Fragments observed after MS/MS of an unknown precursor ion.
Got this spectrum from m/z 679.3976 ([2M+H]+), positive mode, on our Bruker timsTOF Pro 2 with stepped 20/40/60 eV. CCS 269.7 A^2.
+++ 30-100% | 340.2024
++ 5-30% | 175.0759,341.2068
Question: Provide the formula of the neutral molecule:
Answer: C20H25N3O2
Question: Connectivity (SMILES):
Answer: Cc1n[nH]cc1C1CCN(C(=O)c2cccc3c2OCC3(C)C)CC1
